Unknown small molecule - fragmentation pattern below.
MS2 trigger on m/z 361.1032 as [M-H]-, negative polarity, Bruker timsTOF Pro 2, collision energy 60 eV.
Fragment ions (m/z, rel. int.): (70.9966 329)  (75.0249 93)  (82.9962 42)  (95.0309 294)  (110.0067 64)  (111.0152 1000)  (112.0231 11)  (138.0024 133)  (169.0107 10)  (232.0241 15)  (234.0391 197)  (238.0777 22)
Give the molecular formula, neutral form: C18H19FN2O3S. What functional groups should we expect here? amide; benzene ring; thiophene; aryl fluoride. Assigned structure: Cc1cc(NC(=O)c2cccc(F)c2)sc1C(=O)NCC1CCOC1.
